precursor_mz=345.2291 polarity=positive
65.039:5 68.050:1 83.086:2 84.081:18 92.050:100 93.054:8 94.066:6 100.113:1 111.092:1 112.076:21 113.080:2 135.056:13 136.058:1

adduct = [M+H]+
neutral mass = 344.2212
candidate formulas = C12H28N10S (-0.3 ppm), C19H28N4O2 (+1.7 ppm), C12H25FN10O (+6.2 ppm), C14H26F2N8 (-8.8 ppm), C15H24N10 (+9.5 ppm); 24 CHNOPSFCl formulas within 10 ppm
formula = C19H28N4O2
fragments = 135.056 C7H7N2O+; 112.076 C6H10NO+; 94.066 C6H8N+; 92.050 C6H6N+; 84.081 C5H10N+; 65.039 C5H5+
rdbe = 8
smiles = C1CCC(NC(=O)C2CCN(C(=O)NCc3ccccn3)CC2)CC1
name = N4-cyclohexyl-N1-[(pyridin-2-yl)methyl]piperidine-1,4-dicarboxamide
instrument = Bruker timsTOF Pro 2
collision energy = 60 eV
ccs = 183.0
